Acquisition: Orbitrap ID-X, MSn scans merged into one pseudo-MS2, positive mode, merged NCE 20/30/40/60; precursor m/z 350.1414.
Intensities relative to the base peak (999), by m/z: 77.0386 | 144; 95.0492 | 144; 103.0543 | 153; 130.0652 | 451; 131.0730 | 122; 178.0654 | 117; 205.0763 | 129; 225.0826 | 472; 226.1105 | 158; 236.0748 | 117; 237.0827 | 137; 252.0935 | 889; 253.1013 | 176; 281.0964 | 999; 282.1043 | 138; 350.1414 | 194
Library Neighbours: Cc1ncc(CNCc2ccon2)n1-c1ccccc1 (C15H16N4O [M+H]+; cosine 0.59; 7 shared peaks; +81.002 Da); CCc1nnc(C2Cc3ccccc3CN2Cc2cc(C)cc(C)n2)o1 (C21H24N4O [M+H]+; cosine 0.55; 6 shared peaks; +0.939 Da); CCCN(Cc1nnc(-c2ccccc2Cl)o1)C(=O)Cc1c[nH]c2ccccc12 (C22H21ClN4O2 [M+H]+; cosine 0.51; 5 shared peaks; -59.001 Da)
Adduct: [M+H]+
Neutral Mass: 349.1339
Formula: C19H16FN5O
Fragments: 252.0935 C15H11FN3+, 130.0652 C9H8N+, 77.0386 C6H5+
Diagnostic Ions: 77.0386 = phenyl
Smiles: Cc1c(-c2ccc3c(c2)CN(C2CC2)C3=O)nnn1-c1cccnc1F
Name: CFMTI
